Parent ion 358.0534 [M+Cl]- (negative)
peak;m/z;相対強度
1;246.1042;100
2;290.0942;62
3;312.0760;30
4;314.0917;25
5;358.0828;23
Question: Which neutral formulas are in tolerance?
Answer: C15H15ClFN3O2 (+1.0 ppm), C14H15FN3O3P (+1.5 ppm), C9H16F3NO8 (+3.7 ppm); 30 CHNOPSFCl formulas within 5 ppm
Question: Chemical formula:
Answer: C15H15ClFN3O2
Question: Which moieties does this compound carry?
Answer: urea, benzene ring, aryl fluoride, aryl chloride
Question: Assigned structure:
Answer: Cc1cc(CNC(=O)NC2CC2c2ccc(Cl)c(F)c2)no1
Question: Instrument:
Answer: Orbitrap ID-X
Question: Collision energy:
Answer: 15% (normalized)
